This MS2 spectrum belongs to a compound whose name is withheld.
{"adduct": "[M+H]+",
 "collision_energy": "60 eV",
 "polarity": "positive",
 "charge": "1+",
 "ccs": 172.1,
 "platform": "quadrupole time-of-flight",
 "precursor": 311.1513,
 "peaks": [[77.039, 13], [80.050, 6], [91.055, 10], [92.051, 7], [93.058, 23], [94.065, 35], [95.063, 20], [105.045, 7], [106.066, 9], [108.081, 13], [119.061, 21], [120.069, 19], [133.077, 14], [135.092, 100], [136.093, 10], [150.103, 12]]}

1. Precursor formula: C17H19N4O2+
2. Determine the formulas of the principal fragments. 135.092 C8H11N2+, 133.077 C8H9N2+, 120.069 C7H8N2+, 119.061 C7H7N2+, 108.081 C7H10N+, 94.065 C6H8N+, 93.058 C6H7N+, 77.039 C6H5+
3. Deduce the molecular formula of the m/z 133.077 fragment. C8H9N2+
4. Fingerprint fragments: 77.039 = phenyl
5. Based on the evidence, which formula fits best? C17H18N4O2
6. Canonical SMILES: Cn1ncc2c1CCCC2NC(=O)COc1ccccc1C#N
